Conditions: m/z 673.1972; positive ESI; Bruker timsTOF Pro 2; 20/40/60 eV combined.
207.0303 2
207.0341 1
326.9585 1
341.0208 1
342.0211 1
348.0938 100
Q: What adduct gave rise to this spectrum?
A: [2M+Na]+
Q: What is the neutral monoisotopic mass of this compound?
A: 325.1038
Q: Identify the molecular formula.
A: C15H14F3N3O2
Q: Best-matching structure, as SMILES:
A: Cc1cc(C2CCCN2C(=O)c2ccc(C(F)(F)F)nc2)on1
Q: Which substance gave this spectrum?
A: 5-[2-(3-methyl-1,2-oxazol-5-yl)pyrrolidine-1-carbonyl]-2-(trifluoromethyl)pyridine
